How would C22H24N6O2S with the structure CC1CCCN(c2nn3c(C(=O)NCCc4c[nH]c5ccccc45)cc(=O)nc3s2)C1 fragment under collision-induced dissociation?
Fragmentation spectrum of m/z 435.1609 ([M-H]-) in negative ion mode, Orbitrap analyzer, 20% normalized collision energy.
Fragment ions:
<peaks>
41.9980  305
57.9751  76
185.0709  999
249.0807  84
435.1599  715
</peaks>
